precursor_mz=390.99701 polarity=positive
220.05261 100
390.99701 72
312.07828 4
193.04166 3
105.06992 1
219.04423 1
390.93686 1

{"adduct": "[M+H]+", "formula": "C14H11BrN6OS", "neutral_losses": "Br (a bromine radical) to 312.07828", "rdbe": "12", "name": "6-[(4-bromophenoxy)methyl]-3-(3-methyl-1H-pyrazol-5-yl)[1,2,4]triazolo[3,4-b][1,3,4]thiadiazole", "smiles": "Cc1cc(-c2nnc3sc(COc4ccc(Br)cc4)nn23)n[nH]1", "instrument": "Orbitrap ID-X", "collision_energy": "NCE 20%"}
